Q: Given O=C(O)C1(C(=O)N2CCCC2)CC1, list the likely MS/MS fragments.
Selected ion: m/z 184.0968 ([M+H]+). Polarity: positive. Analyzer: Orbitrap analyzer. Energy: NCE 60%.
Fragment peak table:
strong (>30%): 55.0543 98.0603 53.0023 95.0129 69.0336
medium (5-30%): 56.0132 43.0179 41.0387 72.0808 97.0286 70.0652 45.0336 113.0236
weak (<5%): 55.0179 85.0286 67.0179
